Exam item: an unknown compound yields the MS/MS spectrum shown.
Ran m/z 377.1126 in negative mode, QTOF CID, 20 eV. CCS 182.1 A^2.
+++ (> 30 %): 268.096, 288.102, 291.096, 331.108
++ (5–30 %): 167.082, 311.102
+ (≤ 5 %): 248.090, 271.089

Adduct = [M+HCOO]-
Precursor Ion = C16H17F4N2O4-
Formula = C15H16F4N2O2
Rdbe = 7
Groups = amide; benzene ring; trifluoromethyl; aryl fluoride
Smiles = NC(=O)CN(C(=O)c1ccc(F)c(C(F)(F)F)c1)C1CCCC1
Name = 2-{N-cyclopentyl-1-[4-fluoro-3-(trifluoromethyl)phenyl]formamido}acetamide
